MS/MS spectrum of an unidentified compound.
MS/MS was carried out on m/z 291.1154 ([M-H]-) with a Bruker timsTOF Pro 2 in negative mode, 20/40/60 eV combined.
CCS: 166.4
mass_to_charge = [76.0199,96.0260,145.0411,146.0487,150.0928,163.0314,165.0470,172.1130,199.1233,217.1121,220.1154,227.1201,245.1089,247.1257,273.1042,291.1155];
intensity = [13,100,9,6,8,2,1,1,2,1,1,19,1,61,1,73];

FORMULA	C15H17FN2O3
SMILES	O=C(O)C1CC2CCCCC2N1C(=O)c1cncc(F)c1
